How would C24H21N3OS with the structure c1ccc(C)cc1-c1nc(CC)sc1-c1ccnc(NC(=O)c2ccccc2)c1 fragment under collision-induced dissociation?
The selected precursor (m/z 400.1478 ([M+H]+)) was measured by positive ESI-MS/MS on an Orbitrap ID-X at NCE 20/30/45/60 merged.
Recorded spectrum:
Intense (over 30%)	105.0333 [C7H5O+]; 279.0952 [C17H15N2S+]; 400.1479 [C24H22N3OS+]
Moderate (5 to 30%)	77.0384 [C6H5+]; 95.0490; 224.0530; 264.0717 [C16H12N2S+]; 297.1057
